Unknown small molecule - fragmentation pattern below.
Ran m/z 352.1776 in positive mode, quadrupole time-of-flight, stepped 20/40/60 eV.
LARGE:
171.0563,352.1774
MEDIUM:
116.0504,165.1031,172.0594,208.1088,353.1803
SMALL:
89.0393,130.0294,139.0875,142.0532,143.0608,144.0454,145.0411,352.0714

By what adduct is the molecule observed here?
[M+H]+
Monoisotopic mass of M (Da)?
351.1695
Parent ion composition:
C19H22N5O2+
Peak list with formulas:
208.1088 C10H14N3O2+, 171.0563 C10H7N2O+, 165.1031 C9H13N2O+, 145.0411 C8H5N2O+, 142.0532 C9H6N2+
m/z 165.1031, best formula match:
C9H13N2O+
Anyone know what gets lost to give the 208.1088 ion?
C9H8N2
Composition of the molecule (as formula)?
C19H21N5O2
Anyone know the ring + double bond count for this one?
12
Best-matching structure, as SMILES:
c1(C(=O)N2CCCC(c3nnc(C)o3)C2C)ccnn1-c1ccccc1
